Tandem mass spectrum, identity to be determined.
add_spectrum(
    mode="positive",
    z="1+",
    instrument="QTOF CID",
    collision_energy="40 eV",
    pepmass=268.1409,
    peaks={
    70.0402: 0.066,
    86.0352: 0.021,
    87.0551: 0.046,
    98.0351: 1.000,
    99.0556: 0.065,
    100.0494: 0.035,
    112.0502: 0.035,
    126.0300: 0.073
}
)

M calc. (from [M+H]+): 268.1409 - 1.0073 = 267.1336 Da
10 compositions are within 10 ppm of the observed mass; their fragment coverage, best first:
C11H17N5O3 +1.8 ppm, 100%
C9H14FN9 -7.5 ppm, 95%
C11H17F4N3 -8.4 ppm, 82%
C9H19F2N5S +2.6 ppm, 19%
C8H18FN5O4 -2.5 ppm, 17%
Assigned: C11H17N5O3; ppm error +1.8; rings + double bonds 6.
How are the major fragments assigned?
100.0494 C3H6N3O+, loss of C8H12N2O2
99.0556 C4H7N2O+, loss of C7H11N3O2
98.0351 C3H4N3O+, loss of C8H14N2O2
87.0551 C3H7N2O+, loss of C8H11N3O2
70.0402 C2H4N3+, loss of C9H14N2O3
Putative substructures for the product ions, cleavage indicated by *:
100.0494 *Cn1cnn(*)c1=O
99.0556 *Cc1noc(C*)n1
98.0351 *Cn1cnn(*)c1=O
Everything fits 1-tert-butyl-4-{[3-(methoxymethyl)-1,2,4-oxadiazol-5-yl]methyl}-4,5-dihydro-1H-1,2,4-triazol-5-one, C11H17N5O3, SMILES COCc1noc(Cn2cnn(C(C)(C)C)c2=O)n1.
